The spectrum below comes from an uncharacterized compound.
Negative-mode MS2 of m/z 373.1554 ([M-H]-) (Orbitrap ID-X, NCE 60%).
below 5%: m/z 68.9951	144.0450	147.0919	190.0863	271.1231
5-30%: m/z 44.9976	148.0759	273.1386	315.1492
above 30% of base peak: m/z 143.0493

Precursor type [M-H]-; M(neutral) = 373.1554 + 1.0073 = 374.1627 Da.
45 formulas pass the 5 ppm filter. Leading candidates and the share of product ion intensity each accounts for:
C13H20F2N8O3 +0.1 ppm, 99%
C15H26N4O5S +0.8 ppm, 99%
C23H22N2O3 -1.0 ppm, 99%
C17H23N6O2P +1.8 ppm, 99%
Equal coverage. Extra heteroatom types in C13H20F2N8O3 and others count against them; C23H22N2O3 stands (-1.0 ppm, RDBE 14).
Annotated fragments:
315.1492 C21H19N2O-, loss of C2H2O2
273.1386 C19H17N2-, loss of C4H4O3
190.0863 C11H12NO2-, loss of C12H9NO
148.0759 C9H10NO-, loss of C14H11NO2
144.0450 C9H6NO-, loss of C14H15NO2
143.0493 C10H7O-, loss of C13H14N2O2
Possible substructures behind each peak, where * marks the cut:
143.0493 *Oc1ccc2ccccc2c1
Hence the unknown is CC(=O)N1CCCc2ccc(NC(=O)COc3ccc4ccccc4c3)cc21, corresponding to C23H22N2O3.
